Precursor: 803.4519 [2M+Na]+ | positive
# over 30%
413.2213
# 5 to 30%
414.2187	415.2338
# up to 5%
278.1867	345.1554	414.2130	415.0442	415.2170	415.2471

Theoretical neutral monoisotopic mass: 390.2307. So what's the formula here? C25H30N2O2. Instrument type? Bruker timsTOF Pro 2. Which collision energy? 60 eV. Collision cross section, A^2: 284.6.
